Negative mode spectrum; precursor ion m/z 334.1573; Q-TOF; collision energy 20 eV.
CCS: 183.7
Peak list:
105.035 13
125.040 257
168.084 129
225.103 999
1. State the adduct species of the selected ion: [M-H]-
2. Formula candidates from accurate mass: C17H22FN3O3 (+0.2 ppm), C9H24ClF2N7O2 (-0.7 ppm), C15H19F2N7 (-7.2 ppm); 35 CHNOPSFCl formulas within 10 ppm
3. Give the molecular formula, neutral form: C17H22FN3O3
4. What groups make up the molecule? methoxy; urea; benzene ring; aryl fluoride
5. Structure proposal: COc1ccc(C(C)NC(=O)N(C)Cc2c(C)noc2C)cc1F
6. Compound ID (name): 3-[(3,5-dimethyl-1,2-oxazol-4-yl)methyl]-1-[1-(3-fluoro-4-methoxyphenyl)ethyl]-3-methylurea
